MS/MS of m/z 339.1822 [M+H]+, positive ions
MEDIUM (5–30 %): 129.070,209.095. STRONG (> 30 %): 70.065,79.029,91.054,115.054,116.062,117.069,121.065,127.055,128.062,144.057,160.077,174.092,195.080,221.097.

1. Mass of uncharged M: 338.1743
2. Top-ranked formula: C19H22N4O2
3. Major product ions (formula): 144.057 C8H6N3+, 91.054 C7H7+, 79.029 C4H3N2+
4. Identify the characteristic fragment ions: 91.054 = benzyl/tropylium, 70.065 = pyrrolinium (proline/pyrrolidine immonium)
5. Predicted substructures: amide; methoxy; tertiary amine; benzene ring; pyrrolidine
6. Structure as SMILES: COc1cccc(C2C(NC(=O)c3cnccn3)CCN2C2CC2)c1
7. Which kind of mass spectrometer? Bruker timsTOF Pro 2
8. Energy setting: 60 eV
9. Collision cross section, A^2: 184.4
